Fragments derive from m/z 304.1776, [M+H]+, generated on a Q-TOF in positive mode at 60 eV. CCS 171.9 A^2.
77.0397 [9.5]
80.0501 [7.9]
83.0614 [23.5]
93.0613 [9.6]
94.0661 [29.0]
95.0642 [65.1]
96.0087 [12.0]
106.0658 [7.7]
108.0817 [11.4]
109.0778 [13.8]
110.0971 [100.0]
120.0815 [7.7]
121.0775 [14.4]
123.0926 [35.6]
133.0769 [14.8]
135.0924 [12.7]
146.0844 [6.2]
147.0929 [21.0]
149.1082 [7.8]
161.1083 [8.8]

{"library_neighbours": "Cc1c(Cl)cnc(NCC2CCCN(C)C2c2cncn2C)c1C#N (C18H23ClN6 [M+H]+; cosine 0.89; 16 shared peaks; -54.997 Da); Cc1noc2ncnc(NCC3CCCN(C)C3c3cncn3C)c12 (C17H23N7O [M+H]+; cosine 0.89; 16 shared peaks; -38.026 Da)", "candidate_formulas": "C10H24F3N5S (-0.4 ppm), C15H21N5O2 (+2.6 ppm), C10H22ClN9 (+5.5 ppm); 14 CHNOPSFCl formulas within 10 ppm", "formula": "C15H21N5O2", "rdbe": "8", "smiles": "N1(C)CCCC(CNC(=O)c2ccon2)C1c1cncn1C"}
